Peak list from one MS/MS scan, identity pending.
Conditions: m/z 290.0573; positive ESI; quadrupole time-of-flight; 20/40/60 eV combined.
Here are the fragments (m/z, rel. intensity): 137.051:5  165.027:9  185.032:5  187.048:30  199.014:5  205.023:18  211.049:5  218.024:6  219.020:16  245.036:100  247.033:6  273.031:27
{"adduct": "[M+H]+", "formula": "C11H10F3N3OS", "smiles": "Cc1cc(C(F)(F)F)c(C#N)c(SC(C)C(N)=O)n1", "name": "2-{[3-cyano-6-methyl-4-(trifluoromethyl)pyridin-2-yl]sulfanyl}propanamide"}
